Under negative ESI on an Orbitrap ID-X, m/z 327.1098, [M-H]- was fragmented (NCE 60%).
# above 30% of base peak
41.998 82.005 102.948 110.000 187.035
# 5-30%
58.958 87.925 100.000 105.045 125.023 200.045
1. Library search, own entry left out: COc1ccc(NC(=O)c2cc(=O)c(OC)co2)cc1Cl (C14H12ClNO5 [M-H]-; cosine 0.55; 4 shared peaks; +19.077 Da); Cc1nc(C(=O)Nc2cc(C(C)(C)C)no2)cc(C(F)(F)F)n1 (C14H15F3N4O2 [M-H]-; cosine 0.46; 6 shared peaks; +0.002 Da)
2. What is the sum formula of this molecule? C16H16N4O4
3. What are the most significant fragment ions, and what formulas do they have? 41.998 CNO-
4. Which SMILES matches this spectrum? COc1coc(C(=O)NCCCc2nnc3ccccn23)cc1=O
